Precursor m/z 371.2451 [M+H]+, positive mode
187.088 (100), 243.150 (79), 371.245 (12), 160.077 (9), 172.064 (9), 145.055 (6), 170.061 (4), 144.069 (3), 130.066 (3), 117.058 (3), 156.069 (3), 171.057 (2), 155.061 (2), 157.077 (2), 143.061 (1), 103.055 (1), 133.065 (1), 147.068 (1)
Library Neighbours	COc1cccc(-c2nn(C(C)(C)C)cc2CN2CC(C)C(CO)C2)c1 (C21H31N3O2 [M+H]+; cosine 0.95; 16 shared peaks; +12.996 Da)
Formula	C21H30N4O2
Precursor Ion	C21H31N4O2+
Fragments	243.150 C15H19N2O+, 187.088 C11H11N2O+, 172.064 C10H8N2O+, 170.061 C11H8NO+, 144.069 C9H8N2+
Smiles	COc1cccc(-c2nn(C(C)(C)C)cc2CN2CCC(CC(N)=O)C2)c1
Name	2-(1-{[1-tert-butyl-3-(3-methoxyphenyl)-1H-pyrazol-4-yl]methyl}pyrrolidin-3-yl)acetamide
Instrument	Bruker timsTOF Pro 2
Collision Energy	stepped 20/40/60 eV
Ccs	196.6
